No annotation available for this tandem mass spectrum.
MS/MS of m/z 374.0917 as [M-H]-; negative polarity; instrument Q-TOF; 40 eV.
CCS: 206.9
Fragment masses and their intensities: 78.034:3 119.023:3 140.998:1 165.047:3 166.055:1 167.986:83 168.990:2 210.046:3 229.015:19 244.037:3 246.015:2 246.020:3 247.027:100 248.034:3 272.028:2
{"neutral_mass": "375.0986", "fragments": "247.027 C12H8ClN2O2-; 229.015 C12H6ClN2O-; 167.986 C7H3ClNO2-", "formula": "C18H18ClN3O4", "smiles": "NC(=O)c1cccc(C(=O)Nc2cc(Cl)ccc2OCC2CCCO2)n1"}
